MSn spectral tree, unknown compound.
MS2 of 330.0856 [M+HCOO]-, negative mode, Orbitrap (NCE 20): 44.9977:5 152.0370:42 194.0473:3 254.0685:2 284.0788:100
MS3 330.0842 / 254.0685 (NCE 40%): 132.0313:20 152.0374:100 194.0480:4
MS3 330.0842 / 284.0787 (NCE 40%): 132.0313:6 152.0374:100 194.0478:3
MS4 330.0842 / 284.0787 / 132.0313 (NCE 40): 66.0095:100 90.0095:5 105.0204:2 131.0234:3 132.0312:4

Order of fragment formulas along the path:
C11H13FN5O6-, minus C2H4O3 gives C9H9FN5O3-
C11H13FN5O6-, minus CH2O2 gives C10H11FN5O4-, minus C5H9FO4 gives C5H2N5-
Q: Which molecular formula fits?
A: C10H12FN5O4
Q: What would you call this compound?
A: Fludarabine
Q: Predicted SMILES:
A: Nc1nc(F)nc2c1ncn2C1OC(CO)C(O)C1O
